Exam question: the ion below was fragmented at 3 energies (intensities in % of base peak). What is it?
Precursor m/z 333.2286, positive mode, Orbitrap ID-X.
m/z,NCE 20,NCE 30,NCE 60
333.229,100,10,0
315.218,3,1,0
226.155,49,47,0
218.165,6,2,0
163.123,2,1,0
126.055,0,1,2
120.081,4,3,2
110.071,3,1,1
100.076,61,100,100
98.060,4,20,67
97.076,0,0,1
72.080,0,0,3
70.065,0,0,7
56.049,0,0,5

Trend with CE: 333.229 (C18H29N4O2+) dominant early, 100.076 (C5H10NO+) dominant late.
ADDUCT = [M+H]+
FRAGMENTS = 226.155 C11H20N3O2+; 100.076 C5H10NO+; 98.060 C5H8NO+
FORMULA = C18H28N4O2
SMILES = Cc1cccc(CCN2CCN(C(=O)CN3CCOCC3)CC2)n1
